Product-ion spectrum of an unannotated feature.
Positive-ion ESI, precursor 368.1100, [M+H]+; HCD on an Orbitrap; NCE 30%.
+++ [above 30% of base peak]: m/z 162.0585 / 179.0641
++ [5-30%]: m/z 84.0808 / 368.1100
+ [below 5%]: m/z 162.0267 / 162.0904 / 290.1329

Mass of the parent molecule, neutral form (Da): 367.1024
Precursor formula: C16H22N3O3S2+
Annotated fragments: 179.0641 C9H11N2S+, 162.0585 C6H12NO2S+, 84.0808 C5H10N+
Fragment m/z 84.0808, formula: C5H10N+
Identify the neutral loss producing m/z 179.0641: C7H11NO3S
Diagnostic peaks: 84.0808 = tetrahydropyridinium (piperidine type)
Q: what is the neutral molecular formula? C16H21N3O3S2
Double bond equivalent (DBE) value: 8
Groups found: amide, sulfonamide, benzene ring, piperidine, thiazole
What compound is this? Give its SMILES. Cc1cc(C)c2sc(NC(=O)C3CCCCN3S(C)(=O)=O)nc2c1
